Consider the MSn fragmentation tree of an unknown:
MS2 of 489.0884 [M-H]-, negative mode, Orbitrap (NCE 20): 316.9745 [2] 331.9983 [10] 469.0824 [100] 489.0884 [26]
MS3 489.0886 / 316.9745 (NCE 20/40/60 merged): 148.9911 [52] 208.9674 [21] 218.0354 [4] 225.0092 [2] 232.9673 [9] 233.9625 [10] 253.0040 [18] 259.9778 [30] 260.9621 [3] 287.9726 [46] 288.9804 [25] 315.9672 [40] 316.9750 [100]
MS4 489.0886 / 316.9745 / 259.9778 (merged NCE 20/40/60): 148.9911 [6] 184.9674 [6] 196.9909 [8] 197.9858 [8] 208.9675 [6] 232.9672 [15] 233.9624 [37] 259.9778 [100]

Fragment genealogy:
C23H20Cl2FN4O3-, minus C9H15FNO gives C14H5Cl2N3O2-
Empirical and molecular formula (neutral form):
C23H21Cl2FN4O3
Chemical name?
Poziotinib
Any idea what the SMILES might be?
C=CC(=O)N1CCC(Oc2cc3c(Nc4ccc(Cl)c(Cl)c4F)ncnc3cc2OC)CC1
